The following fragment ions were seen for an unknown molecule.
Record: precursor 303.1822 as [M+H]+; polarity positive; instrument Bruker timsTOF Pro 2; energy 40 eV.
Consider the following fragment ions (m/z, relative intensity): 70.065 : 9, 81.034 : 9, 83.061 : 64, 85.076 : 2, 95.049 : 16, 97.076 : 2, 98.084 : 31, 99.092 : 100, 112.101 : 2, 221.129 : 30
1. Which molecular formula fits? C16H22N4O2
2. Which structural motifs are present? amide; tertiary amine; piperazine; furan; imidazole
3. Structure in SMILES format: CN1CCN(C(=O)CCc2ccoc2)CC1c1nccn1C
